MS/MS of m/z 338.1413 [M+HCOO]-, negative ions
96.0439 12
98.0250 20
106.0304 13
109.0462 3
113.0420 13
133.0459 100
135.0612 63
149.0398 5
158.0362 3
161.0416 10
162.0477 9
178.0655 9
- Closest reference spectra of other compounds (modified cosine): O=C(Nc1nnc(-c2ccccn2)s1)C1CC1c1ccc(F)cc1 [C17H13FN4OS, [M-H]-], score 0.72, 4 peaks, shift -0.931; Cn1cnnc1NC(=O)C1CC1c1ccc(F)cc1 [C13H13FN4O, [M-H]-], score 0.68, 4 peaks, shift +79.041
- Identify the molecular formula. C16H20FNO3
- State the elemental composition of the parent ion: C17H21FNO5-
- Major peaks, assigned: 178.0655 C13H8N-; 161.0416 C10H6FO-; 135.0612 C9H8F-; 133.0459 C9H6F-; 106.0304 C6H4NO-; 98.0250 C4H4NO2-; 96.0439 C5H6NO-
- Groups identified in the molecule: amide; alcohol; benzene ring; aryl fluoride
- Assigned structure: O=C(NCC1(O)CCOCC1)C1CC1c1ccc(F)cc1
- Which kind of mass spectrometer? Bruker timsTOF Pro 2
- Which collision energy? 60 eV
- Collision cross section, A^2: 181.0
